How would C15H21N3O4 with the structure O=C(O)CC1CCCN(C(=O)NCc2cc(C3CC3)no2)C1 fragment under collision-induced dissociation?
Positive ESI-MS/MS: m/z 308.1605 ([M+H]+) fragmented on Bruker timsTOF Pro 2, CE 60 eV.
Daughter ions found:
68.0497  11 (C4H6N+) | 79.0545  25 (C6H7+) | 80.0498  36 (C5H6N+) | 81.0340  14 (C5H5O+) | 81.0700  35 (C6H9+) | 82.0657  22 (C5H8N+) | 83.0493  18 (C5H7O+) | 83.0730  16 (C5H9N+) | 84.0810  19 (C5H10N+) | 108.0811  36 (C7H10N+) | 109.0649  16 (C7H9O+) | 126.0917  100 (C7H12NO+)
